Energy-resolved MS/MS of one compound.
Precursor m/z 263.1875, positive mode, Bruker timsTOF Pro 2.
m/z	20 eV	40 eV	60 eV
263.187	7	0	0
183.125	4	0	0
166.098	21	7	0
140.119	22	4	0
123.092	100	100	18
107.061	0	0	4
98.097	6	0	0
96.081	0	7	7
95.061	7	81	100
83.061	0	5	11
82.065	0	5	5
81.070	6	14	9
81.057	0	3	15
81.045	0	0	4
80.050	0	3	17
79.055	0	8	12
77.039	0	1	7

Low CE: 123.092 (C7H11N2+) most intense. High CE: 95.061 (C5H7N2+) most intense.
Adduct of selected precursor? [M+H]+
MS2 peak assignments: 166.098 C8H12N3O+; 140.119 C7H14N3+; 123.092 C7H11N2+; 95.061 C5H7N2+; 83.061 C4H7N2+; 81.070 C6H9+; 81.057 C5H7N+; 80.050 C5H6N+
MolecularFormula: C14H22N4O
Identify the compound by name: 3-{bicyclo[3.1.0]hexan-3-yl}-1-[1-(1-methyl-1H-pyrazol-4-yl)propan-2-yl]urea
Top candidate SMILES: CC(Cc1cnn(C)c1)NC(=O)NC1CC2CC2C1
